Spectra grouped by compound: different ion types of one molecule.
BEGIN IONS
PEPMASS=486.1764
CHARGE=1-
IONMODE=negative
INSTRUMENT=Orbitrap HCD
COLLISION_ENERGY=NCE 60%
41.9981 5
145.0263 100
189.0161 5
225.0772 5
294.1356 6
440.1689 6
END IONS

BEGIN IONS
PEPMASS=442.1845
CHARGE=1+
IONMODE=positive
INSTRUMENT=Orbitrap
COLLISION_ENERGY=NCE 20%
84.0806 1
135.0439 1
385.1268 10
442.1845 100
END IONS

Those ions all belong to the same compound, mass 441.1782 from 486.1764 as [M+HCOO]-, 441.1772 from 442.1845 as [M+H]+.
FORMULA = C23H22F3N5O
FRAGMENTS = from the [M+H]+ precursor, 385.1268 C20H16F3N4O+
SMILES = CN1CCN(c2ccc(-c3cccc(NC(=O)c4ccc(C(F)(F)F)cc4)c3)nn2)CC1
